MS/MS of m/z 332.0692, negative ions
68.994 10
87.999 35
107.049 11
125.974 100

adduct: [M-H]-
formula: C13H14F3N3O2S
precursor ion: C13H13F3N3O2S-
rdbe: 7
smiles: C(F)(F)(F)Cc1nnc(NCc2cc(OC)ccc2OC)s1
instrument: Bruker timsTOF Pro 2
collision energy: 60 eV
ccs: 173.8
